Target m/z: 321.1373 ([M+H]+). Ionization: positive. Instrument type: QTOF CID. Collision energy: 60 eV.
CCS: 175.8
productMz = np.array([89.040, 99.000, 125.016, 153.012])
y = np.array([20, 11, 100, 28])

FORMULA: C17H21ClN2O2
SMILES: Cc1ccc(C(=O)N2CCC3(CCN(C)C3=O)CC2)cc1Cl
